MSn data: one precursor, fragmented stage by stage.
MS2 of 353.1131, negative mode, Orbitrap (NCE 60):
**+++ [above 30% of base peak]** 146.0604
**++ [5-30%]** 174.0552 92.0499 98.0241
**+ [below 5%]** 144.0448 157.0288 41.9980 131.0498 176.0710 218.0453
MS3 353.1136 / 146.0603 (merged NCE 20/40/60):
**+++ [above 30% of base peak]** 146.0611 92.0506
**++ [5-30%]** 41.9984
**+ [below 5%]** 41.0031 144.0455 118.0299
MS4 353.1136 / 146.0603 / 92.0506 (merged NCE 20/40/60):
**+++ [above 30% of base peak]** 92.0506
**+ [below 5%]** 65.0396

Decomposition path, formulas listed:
C19H17N2O5-, minus C10H9NO4 gives C9H8NO-, minus C3H2O gives C6H6N-
Identify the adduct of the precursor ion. [M-H]-
Which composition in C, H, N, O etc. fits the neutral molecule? C19H18N2O5
Proper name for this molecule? 3-({[1-(3-methoxyphenyl)-5-oxo-3-pyrrolidinyl]carbonyl}amino)benzoic acid
Propose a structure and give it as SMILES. COc1cccc(N2CC(C(=O)Nc3cccc(C(=O)O)c3)CC2=O)c1
